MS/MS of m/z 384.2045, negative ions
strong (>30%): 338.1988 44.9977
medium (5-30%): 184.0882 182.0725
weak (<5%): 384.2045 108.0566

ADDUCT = [M+HCOO]-
NEUTRAL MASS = 339.2059
FORMULA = C19H25N5O
SMILES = Cc1ccc(Nc2cccc(C(=O)NCC3(C)CCNCC3)c2)nn1
INSTRUMENT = Orbitrap ID-X
COLLISION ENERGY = stepped or merged NCE 15/20/60
